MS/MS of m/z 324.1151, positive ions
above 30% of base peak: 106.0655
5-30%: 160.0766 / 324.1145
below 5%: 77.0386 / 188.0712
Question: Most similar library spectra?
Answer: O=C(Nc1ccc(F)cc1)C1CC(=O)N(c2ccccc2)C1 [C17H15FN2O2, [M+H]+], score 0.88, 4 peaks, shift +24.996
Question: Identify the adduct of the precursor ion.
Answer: [M+H]+
Question: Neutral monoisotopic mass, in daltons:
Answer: 323.1070
Question: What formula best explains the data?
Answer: C18H14FN3O2
Question: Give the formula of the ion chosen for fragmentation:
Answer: C18H15FN3O2+
Question: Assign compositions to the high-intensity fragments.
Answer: 188.0712 C11H10NO2+; 106.0655 C7H8N+
Question: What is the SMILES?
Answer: N#Cc1ccc(F)c(NC(=O)C2CC(=O)N(c3ccccc3)C2)c1
Question: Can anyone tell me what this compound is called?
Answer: N-(5-cyano-2-fluorophenyl)-5-oxo-1-phenylpyrrolidine-3-carboxamide
Question: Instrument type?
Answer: Bruker timsTOF Pro 2
Question: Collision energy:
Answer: 20 eV
Question: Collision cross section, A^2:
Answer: 182.5
